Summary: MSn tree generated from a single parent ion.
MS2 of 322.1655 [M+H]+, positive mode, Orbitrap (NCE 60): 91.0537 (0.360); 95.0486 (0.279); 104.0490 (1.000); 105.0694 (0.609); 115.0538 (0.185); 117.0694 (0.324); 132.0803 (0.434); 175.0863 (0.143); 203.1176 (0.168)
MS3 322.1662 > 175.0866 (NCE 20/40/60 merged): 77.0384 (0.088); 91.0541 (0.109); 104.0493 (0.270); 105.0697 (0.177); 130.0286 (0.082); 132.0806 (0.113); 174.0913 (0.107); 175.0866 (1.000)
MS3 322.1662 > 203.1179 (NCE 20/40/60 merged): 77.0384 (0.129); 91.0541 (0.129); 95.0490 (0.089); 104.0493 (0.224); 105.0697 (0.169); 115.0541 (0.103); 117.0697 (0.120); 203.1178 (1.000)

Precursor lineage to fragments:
C18H20N5O+ -(C8H9N3)-> C10H11N2O+
C18H20N5O+ -(C6H5N3)-> C12H15N2O+
1. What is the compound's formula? C18H19N5O
2. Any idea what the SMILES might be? CCC(=NNC(=O)CCn1nnc2ccccc21)c1ccccc1
